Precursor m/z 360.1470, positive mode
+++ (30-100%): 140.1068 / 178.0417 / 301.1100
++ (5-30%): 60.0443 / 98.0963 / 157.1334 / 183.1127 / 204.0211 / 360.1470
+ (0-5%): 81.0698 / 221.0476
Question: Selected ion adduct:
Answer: [M+H]+
Question: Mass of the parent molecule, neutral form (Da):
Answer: 359.1401
Question: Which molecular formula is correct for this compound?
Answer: C19H22ClN3O2
Question: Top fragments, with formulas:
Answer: 301.1100 C17H18ClN2O+, 183.1127 C9H15N2O2+, 178.0417 C10H9ClN+, 157.1334 C8H17N2O+, 140.1068 C8H14NO+
Question: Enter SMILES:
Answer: CC(=O)NC1CCC(NC(=O)c2cc(-c3ccc(Cl)cc3)c[nH]2)CC1
Question: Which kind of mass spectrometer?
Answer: Orbitrap ID-X
Question: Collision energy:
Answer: NCE 20%
